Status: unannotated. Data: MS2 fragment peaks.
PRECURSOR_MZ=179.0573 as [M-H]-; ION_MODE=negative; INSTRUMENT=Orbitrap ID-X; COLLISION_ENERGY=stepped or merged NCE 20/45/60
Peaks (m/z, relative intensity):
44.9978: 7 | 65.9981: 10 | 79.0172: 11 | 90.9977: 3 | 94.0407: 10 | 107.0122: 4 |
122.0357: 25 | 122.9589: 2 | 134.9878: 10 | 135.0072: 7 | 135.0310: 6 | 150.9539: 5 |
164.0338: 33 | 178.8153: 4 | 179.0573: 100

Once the [M-H]- adduct is accounted for, M = 179.0573 + 1.0073 = 180.0646 Da.
Within 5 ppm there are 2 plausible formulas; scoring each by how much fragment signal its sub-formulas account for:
C7H8N4O2 -0.8 ppm, 85%
C7H16OS2 +1.8 ppm, 0%
Result: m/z 135.0072 explained (C5HN3O2-, C7H8N4O2); not explained (C7H16OS2).
Note: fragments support C7H8N4O2 best. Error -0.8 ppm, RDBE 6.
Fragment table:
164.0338 C6H4N4O2-, loss of a methyl radical (CH3)
135.0310 C5H3N4O-, loss of C2H4O
135.0072 C5HN3O2-, loss of C2H6N
NPClassifier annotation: Alkaloids > Pseudoalkaloids
The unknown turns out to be theophylline; its formula is C7H8N4O2 and its SMILES is Cn1c(=O)c2[nH]cnc2n(C)c1=O.
